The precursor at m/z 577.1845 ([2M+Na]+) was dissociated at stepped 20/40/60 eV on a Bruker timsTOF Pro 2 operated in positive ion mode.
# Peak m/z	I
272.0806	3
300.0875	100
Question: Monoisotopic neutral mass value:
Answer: 277.0975
Question: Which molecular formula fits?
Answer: C12H12FN5O2
Question: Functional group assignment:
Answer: amide; benzene ring; aryl fluoride
Question: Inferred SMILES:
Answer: CNC(=O)CNC(=O)c1cc(-n2ccnn2)ccc1F
